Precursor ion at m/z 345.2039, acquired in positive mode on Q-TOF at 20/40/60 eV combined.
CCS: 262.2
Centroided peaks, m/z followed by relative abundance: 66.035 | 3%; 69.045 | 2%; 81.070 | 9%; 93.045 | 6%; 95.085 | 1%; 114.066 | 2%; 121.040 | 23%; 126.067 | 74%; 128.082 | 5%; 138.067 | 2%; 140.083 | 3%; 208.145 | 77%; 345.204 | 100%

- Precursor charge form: [M+H]+
- Empirical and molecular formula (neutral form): C17H24N6O2
- SMILES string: Cn1c(CC2CCCCC2NC(=O)c2cncnc2C)nn(C)c1=O
